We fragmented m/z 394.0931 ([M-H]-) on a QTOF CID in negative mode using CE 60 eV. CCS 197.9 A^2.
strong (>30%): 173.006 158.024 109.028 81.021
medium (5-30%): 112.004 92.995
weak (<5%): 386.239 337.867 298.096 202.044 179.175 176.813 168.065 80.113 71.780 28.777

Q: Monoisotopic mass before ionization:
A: 395.1005
Q: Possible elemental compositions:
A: C17H13F4N5O2 (-0.4 ppm), C14H23ClN3O6P (-2.3 ppm), C20H18ClN5S (+8.2 ppm); 165 CHNOPSFCl formulas within 10 ppm
Q: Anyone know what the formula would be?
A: C17H13F4N5O2
Q: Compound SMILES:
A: COc1ccc(-n2ncc(C(=O)Nc3cc(C)cc(F)c3)c2C(F)(F)F)nn1
